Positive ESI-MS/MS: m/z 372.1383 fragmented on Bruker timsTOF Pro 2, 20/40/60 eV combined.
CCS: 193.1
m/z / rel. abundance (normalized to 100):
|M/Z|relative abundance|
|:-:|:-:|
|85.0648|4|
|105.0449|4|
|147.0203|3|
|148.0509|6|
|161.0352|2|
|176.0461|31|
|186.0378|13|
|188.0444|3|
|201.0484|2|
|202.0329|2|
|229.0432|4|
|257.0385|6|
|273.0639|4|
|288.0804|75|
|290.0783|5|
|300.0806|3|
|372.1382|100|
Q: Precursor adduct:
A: [M+H]+
Q: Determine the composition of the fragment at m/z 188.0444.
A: C9H6N3O2+
Q: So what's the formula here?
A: C19H21N3O3S
Q: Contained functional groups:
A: amide; pyridine; thiophene
Q: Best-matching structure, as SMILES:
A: Cc1cc(-c2cc(C(=O)NCC3CCCO3)c3c(C)noc3n2)c(C)s1
